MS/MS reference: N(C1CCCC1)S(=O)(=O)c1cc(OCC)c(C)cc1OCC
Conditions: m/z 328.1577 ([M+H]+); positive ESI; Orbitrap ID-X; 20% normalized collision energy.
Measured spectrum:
```text
328.1573:41 C16H26NO4S+;
260.0949:25 C11H18NO4S+;
243.0687:304 C11H15O4S+;
199.0422:999 C9H11O3S+;
197.0630:23 C10H13O2S+;
195.1014:217;
179.1066:801 C11H15O2+;
171.0110:40;
167.0703:30;
151.0752:589 C9H11O2+;
133.0646:22 C9H9O+
```
